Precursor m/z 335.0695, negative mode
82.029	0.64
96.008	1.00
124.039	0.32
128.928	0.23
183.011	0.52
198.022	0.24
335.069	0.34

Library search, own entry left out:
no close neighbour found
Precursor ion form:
[M-H]-
Which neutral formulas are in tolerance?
C11H20F3O4PS (-1.3 ppm), C15H16N2O5S (-3.6 ppm), C13H10F2N6O3 (-4.4 ppm); 49 CHNOPSFCl formulas within 5 ppm
What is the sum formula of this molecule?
C15H16N2O5S
Any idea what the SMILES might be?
CC(=O)c1cccc(S(=O)(=O)N2CC(N3C(=O)CCC3=O)C2)c1
Which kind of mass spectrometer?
Orbitrap ID-X
Collision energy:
NCE 30
